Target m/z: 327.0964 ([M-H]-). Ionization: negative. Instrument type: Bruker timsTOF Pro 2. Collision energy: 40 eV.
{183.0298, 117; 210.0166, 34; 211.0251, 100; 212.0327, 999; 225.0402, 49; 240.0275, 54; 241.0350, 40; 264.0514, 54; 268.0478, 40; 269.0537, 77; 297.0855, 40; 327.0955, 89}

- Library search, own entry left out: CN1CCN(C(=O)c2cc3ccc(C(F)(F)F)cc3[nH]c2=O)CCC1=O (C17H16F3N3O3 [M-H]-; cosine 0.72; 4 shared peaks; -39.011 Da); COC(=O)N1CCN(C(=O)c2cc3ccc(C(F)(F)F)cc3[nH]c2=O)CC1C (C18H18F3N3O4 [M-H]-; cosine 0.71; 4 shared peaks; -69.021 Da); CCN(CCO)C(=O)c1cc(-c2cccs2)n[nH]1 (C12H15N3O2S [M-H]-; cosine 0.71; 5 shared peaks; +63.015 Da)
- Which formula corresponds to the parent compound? C15H15F3N2O3
- Assign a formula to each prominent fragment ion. 297.0855 C14H12F3N2O2-, 268.0478 C12H7F3N2O2-, 264.0514 C13H7F3N2O-, 241.0350 C11H6F3NO2-, 240.0275 C11H5F3NO2-, 212.0327 C10H5F3NO-, 211.0251 C10H4F3NO-
- Annotated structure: CC(CO)N(C)C(=O)c1cc2ccc(C(F)(F)F)cc2[nH]c1=O
